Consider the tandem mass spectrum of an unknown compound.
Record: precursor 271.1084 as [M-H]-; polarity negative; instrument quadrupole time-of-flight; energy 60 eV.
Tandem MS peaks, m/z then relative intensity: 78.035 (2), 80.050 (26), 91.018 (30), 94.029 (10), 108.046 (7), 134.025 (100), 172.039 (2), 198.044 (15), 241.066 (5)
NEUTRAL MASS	272.1161
PRECURSOR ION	C15H15N2O3-
FRAGMENTS	134.025 C7H4NO2-, 91.018 C6H3O-, 80.050 C5H6N-
FORMULA	C15H16N2O3
RDBE	9
GROUPS	amide; benzene ring; pyridine
SMILES	CCOc1cccc(NC(=O)c2ccn(C)c(=O)c2)c1
